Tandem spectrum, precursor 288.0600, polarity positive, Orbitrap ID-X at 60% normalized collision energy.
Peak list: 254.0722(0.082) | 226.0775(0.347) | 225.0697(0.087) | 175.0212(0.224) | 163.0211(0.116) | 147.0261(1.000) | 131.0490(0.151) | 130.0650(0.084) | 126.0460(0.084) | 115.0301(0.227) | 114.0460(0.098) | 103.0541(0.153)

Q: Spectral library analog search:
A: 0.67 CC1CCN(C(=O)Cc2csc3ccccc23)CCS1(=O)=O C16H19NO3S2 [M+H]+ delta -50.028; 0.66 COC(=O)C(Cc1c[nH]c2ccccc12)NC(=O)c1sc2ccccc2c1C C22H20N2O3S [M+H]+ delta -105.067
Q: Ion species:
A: [M+H-H2O]+
Q: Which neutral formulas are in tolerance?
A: C14H12FN3O2S (-0.5 ppm), C22H8FN (-2.6 ppm), C11H10F3N3O4 (+3.1 ppm), C10H21Cl2NO3S (+4.5 ppm); 28 CHNOPSFCl formulas within 5 ppm
Q: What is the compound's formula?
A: C14H12FN3O2S
Q: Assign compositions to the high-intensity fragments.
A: 175.0212 C10H7OS+, 163.0211 C9H7OS+, 147.0261 C9H7S+
Q: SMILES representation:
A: o1cccc1-c1ccc(C(O)CNc2ncc(F)cn2)s1
